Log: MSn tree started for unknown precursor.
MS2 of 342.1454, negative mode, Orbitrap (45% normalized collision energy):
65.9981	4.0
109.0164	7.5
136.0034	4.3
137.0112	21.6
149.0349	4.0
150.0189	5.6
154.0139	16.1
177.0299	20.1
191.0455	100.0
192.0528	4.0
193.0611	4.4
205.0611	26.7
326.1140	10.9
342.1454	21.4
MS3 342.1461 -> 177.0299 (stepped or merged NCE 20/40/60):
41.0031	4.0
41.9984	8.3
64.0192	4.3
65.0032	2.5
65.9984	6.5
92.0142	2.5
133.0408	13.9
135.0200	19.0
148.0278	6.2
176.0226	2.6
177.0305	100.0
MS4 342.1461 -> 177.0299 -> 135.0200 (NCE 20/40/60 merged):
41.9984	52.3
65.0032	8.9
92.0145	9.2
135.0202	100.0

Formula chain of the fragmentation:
C18H20N3O4- -(C10H15NO)-> C8H5N2O3- -(C2H2O)-> C6H3N2O2-
ADDUCT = [M-H]-
FORMULA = C18H21N3O4
SMILES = COc1cccc(N2CCN(C(=O)c3c[nH]c(=O)cc3OC)CC2)c1
